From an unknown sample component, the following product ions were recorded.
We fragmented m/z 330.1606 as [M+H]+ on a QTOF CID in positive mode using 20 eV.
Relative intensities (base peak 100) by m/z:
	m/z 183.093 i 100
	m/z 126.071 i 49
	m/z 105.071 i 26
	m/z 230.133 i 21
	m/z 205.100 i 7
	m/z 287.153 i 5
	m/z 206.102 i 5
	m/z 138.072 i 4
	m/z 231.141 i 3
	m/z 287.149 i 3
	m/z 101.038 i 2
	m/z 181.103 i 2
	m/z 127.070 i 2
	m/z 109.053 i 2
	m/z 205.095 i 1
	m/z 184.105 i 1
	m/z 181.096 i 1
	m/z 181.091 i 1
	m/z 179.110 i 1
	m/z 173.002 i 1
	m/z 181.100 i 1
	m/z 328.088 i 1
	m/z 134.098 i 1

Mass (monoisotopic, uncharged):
329.1540
Which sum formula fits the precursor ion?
C18H21FN3O2+
Determine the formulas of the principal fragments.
183.093 C9H12FN2O+; 138.072 C8H9FN+; 126.071 C7H9FN+
Give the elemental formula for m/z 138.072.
C8H9FN+
Fragment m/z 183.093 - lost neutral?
C9H9NO
Formula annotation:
C18H20FN3O2
Total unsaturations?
10
Can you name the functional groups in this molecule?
amide; urea; benzene ring; aryl fluoride
Identify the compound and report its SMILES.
Fc1ccc(C)c(NC(=O)CNC(=O)NCc2ccc(C)cc2)c1
What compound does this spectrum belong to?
N-(5-fluoro-2-methylphenyl)-2-({[(4-methylphenyl)methyl]carbamoyl}amino)acetamide
